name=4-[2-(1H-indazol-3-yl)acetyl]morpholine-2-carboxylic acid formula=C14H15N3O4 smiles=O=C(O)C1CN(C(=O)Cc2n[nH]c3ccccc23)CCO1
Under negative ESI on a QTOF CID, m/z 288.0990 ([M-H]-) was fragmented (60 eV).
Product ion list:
abundant, >30%	130.051, 131.061, 101.039
less abundant, 5-30%	117.045, 155.050
low abundance, <5%	129.045, 102.034
Ion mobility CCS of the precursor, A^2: 164.6
